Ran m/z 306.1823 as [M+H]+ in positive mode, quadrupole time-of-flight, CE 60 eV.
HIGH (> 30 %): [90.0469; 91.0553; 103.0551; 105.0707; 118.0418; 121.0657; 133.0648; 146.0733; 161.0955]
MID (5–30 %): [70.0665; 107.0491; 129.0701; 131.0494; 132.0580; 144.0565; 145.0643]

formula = C16H23N3O3
rdbe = 7
smiles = COc1cccc(C2CCN(CCC(=O)NC(N)=O)CC2)c1
